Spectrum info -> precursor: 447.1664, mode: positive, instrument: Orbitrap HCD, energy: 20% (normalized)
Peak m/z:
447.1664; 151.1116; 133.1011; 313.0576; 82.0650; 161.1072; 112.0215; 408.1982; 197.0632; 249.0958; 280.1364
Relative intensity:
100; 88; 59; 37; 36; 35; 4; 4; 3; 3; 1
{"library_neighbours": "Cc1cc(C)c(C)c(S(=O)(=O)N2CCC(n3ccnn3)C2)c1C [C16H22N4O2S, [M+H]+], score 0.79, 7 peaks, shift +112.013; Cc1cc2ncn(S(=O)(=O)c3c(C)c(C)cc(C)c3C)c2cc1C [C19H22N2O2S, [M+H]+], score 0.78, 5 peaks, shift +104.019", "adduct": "[M+H]+", "formula": "C19H25F3N4O3S", "fragments": "313.0576 C9H12F3N4O3S+, 249.0958 C9H12F3N4O+, 197.0632 C10H13O2S+, 133.1011 C10H13+, 82.0650 C5H8N+", "rdbe": "8", "smiles": "Cc1cc(C)c(C)c(S(=O)(=O)N2CCC(n3nc(C(F)(F)F)n(C)c3=O)CC2)c1C"}
